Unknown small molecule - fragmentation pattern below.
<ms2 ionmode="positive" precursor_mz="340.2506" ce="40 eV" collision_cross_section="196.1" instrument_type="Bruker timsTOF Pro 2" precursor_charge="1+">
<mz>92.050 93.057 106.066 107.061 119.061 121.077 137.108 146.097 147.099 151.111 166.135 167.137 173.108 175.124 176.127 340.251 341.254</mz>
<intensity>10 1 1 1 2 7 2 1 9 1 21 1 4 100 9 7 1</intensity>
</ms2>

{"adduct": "[M+H]+", "formula": "C20H29N5", "smiles": "Cc1cc(N(C)C2CCN(Cc3ccncc3)CC2)nc(C(C)C)n1", "name": "N,6-dimethyl-2-(propan-2-yl)-N-{1-[(pyridin-4-yl)methyl]piperidin-4-yl}pyrimidin-4-amine"}
